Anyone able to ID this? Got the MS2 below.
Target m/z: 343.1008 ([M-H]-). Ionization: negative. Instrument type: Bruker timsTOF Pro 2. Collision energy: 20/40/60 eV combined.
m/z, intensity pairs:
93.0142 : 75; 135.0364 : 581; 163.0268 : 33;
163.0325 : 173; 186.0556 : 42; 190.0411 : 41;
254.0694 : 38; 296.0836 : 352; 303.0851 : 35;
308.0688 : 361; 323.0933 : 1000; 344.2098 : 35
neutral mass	344.1085
precursor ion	C17H13F2N4O2-
formula	C17H14F2N4O2
groups	amide, methoxy, benzene ring, aryl fluoride
smiles	COc1ccc(-c2nc(CNC(=O)c3ccc(F)cc3F)n[nH]2)cc1
